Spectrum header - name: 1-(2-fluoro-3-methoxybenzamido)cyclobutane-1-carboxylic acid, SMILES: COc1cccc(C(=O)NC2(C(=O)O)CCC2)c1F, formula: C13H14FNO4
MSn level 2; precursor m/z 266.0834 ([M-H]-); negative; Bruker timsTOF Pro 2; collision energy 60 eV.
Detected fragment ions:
m/z;intensità;assegnazione
75.0230;76;C6H3-
91.0189;29;C6H3O-
92.0254;16;C6H4O-
96.0444;7;C5H6NO-
104.0256;7;C7H4O-
105.0344;100;C7H5O-
110.0173;27;C6H3FO-
131.0382;53;C8H5NO-
133.0171;12;C7H3NO2-
144.0466;7;
159.0326;25;C9H5NO2-
178.0308;21;C9H5FNO2-
